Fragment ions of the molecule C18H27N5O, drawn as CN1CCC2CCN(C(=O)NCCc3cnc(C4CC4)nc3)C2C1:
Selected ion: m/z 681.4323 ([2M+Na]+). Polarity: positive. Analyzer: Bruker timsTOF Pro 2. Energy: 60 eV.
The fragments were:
163.114 53
163.124 34
212.080 100
Collision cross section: 245.8
